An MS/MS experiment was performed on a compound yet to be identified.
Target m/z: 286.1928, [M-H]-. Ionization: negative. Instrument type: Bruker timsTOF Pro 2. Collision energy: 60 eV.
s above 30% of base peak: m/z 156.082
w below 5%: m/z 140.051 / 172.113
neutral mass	287.1998
precursor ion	C17H24N3O-
formula	C17H25N3O
groups	amide; primary amine; benzene ring; indole
name	N-(1-amino-2-methylpropan-2-yl)-5-tert-butyl-1H-indole-2-carboxamide
smiles	CC(C)(CN)NC(=O)c1cc2cc(C(C)(C)C)ccc2[nH]1
